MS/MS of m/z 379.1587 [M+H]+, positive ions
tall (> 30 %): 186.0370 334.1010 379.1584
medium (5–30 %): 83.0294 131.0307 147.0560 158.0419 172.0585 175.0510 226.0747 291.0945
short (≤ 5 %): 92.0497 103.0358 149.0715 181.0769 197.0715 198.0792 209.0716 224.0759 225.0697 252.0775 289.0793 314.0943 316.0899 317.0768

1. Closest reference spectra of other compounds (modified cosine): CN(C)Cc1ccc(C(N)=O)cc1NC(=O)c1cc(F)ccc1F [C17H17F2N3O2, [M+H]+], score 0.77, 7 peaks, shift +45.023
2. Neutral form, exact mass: 378.1503
3. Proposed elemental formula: C18H20F2N4O3
4. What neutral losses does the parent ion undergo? C2H7N (dimethylamine or ethylamine) to 334.1010
5. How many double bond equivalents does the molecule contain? 10
6. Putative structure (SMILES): CN(C)Cc1ccc(C(N)=O)cc1NC(=O)c1ccnc(OCC(F)F)c1
7. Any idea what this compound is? N-{5-carbamoyl-2-[(dimethylamino)methyl]phenyl}-2-(2,2-difluoroethoxy)pyridine-4-carboxamide
8. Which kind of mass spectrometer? Bruker timsTOF Pro 2
9. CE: stepped 20/40/60 eV
10. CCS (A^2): 198.1
